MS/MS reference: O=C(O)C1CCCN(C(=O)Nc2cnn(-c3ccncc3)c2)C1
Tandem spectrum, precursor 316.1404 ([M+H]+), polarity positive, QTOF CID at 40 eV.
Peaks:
- strong, 30-100%: 187.0625 [C9H7N4O+]
- medium, 5-30%: 131.0610	132.0566	159.0673 [C8H7N4+]
